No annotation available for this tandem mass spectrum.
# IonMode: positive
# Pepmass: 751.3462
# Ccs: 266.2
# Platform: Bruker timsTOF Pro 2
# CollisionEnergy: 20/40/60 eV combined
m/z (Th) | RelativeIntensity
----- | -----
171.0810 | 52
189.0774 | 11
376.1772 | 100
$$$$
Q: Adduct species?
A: [2M+H]+
Q: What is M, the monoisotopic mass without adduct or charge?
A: 375.1695
Q: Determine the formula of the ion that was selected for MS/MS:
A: C42H43N10O4+
Q: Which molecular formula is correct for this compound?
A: C21H21N5O2
Q: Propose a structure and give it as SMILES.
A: COc1ccc2cc(CNC(=O)c3cn(C)nc3-c3cnn(C)c3)ccc2c1
